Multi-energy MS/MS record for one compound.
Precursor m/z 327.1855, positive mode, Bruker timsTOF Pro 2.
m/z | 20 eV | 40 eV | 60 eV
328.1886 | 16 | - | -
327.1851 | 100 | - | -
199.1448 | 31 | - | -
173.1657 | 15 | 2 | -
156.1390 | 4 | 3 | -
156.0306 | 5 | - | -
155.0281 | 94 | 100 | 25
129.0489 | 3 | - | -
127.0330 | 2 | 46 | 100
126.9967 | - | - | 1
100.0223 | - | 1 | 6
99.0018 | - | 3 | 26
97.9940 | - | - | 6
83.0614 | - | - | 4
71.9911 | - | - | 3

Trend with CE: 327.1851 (C15H27N4O2S+) dominant early, 127.0330 (C5H7N2S+) dominant late.
1. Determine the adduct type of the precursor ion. [M+H]+
2. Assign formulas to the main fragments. 199.1448 C10H19N2O2+, 173.1657 C9H21N2O+, 155.0281 C6H7N2OS+, 127.0330 C5H7N2S+, 99.0018 C3H3N2S+
3. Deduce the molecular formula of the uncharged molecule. C15H26N4O2S
4. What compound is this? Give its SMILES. CCNc1ncc(C(=O)NCC2CN(CC(C)C)CCO2)s1
